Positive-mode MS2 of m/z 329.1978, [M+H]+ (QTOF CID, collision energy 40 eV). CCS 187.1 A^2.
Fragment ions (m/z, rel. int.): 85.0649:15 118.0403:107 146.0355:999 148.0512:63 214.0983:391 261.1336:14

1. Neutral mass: 328.1899
2. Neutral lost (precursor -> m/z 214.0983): C6H13NO
3. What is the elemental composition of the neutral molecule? C18H24N4O2
4. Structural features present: amide; methoxy; pyridine; pyrazole
5. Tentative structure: COC1CC(N(C)C(=O)c2cnc3c(cnn3C3CCCC3)c2)C1
6. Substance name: 1-cyclopentyl-N-methyl-N-[(1s,3s)-3-methoxycyclobutyl]-1H-pyrazolo[3,4-b]pyridine-5-carboxamide
